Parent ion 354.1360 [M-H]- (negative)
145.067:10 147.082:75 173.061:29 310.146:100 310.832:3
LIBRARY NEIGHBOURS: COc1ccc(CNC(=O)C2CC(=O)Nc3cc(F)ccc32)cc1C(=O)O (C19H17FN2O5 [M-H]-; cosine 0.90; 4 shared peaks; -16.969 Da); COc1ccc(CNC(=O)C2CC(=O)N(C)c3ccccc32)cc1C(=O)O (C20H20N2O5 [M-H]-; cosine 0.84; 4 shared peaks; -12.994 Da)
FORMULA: C20H21NO5
RDBE: 11
SMILES: COc1cc(CNC(=O)CC2CCOc3ccccc32)ccc1C(=O)O
INSTRUMENT: Bruker timsTOF Pro 2
COLLISION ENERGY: 20/40/60 eV combined
CCS: 207.3
